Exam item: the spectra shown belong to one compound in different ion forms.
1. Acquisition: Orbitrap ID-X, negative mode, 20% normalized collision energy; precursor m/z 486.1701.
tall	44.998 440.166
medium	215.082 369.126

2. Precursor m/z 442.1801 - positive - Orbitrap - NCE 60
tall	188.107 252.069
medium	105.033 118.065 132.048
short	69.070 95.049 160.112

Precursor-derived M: 441.1719 from 486.1701 as [M+HCOO]-; 441.1728 from 442.1801 as [M+H]+.
Formula:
C23H27N3O4S
Assign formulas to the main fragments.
from the [M+HCOO]- precursor, 440.166 C23H26N3O4S-, 369.126 C20H21N2O3S-, 215.082 C12H11N2O2-
Enter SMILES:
c1ccc2c(c1)CC(C(=O)NCC)N2C(=O)c1ccc(S(=O)(=O)N2CCCCC2)cc1
